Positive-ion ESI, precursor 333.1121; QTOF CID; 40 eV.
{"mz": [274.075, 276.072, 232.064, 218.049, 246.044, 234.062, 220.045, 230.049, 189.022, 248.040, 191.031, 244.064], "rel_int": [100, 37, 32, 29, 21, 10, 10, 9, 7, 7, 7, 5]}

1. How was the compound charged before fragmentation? [M+H]+
2. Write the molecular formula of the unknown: C16H17ClN4O2
3. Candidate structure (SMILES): CNC(=O)C1CN(c2ccc(-c3ccccc3Cl)nn2)CCO1
